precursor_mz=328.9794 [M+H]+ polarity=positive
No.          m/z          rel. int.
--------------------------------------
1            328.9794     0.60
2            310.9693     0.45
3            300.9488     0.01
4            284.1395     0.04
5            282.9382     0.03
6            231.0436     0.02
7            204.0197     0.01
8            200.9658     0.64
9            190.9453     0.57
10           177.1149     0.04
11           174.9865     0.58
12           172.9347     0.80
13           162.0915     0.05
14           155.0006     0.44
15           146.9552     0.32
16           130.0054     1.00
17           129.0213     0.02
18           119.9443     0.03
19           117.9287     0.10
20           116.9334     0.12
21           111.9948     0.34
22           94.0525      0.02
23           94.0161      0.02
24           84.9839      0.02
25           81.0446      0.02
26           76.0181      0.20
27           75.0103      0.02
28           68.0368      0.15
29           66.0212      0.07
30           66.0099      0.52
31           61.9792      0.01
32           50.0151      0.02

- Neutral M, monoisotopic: 327.9727
- Formula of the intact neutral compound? C11H10BrClN4O
- Tentative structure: c1cc(NC(=O)c2c(Br)cnn2CC)ncc1Cl
- MS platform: Orbitrap ID-X, MSn scans merged into one pseudo-MS2
- Energy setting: stepped or merged NCE 20/30/40/60
